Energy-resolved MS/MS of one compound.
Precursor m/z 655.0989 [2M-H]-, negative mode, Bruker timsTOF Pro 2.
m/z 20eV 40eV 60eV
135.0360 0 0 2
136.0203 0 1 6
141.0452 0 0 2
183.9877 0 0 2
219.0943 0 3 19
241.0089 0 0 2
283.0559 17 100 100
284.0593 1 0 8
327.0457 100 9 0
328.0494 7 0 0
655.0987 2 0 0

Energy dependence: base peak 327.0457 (C13H12FN2O5S-) at low CE -> 283.0559 (C12H12FN2O3S-) at high CE.
- Note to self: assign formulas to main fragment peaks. 327.0457 C13H12FN2O5S-, 283.0559 C12H12FN2O3S-
- Elemental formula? C13H13FN2O5S
- Connectivity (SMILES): N#Cc1ccc(S(=O)(=O)N2CCOCC2CC(=O)O)cc1F
- What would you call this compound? 2-[4-(4-cyano-3-fluorobenzenesulfonyl)morpholin-3-yl]acetic acid
